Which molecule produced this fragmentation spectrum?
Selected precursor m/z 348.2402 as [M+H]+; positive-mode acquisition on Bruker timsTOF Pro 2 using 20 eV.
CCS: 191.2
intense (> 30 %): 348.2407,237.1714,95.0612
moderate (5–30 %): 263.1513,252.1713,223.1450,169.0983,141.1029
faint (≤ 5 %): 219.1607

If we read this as [M+H]+, the neutral should be 348.2402 - 1.0073 = 347.2329 Da.
10 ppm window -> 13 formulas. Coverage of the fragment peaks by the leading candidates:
C18H29N5O2 +2.3 ppm, 100%
C16H34N3O3P -2.5 ppm, 96%
C13H30ClN9 +4.8 ppm, 95%
C18H29N5O2 is favoured by the fragmentation data (+2.3 ppm; RDBE 7).
Interpreting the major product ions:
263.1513 C13H19N4O2+, loss of C5H11N
252.1713 C13H22N3O2+, loss of C5H8N2
237.1714 C12H21N4O+, loss of C6H9NO
223.1450 C12H19N2O2+, loss of C6H11N3
169.0983 C8H13N2O2+, loss of C10H17N3
141.1029 C7H13N2O+, loss of C11H17N3O
95.0612 C5H7N2+, loss of C13H23N3O2
Q: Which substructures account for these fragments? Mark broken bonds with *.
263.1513 *C(=O)N1CCCC(C(=O)N(C)Cc2cnn(C)c2)C1
252.1713 *N(C)C(=O)C1CCCN(C(=O)NC2CCCC2)C1
237.1714 *N1CCCC(C(=O)N(C)Cc2cnn(C)c2)C1
223.1450 *C(=O)C1CCCN(C(=O)NC2CCCC2)C1
Note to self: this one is CN(Cc1cnn(C)c1)C(=O)C1CCCN(C(=O)NC2CCCC2)C1, C18H29N5O2.
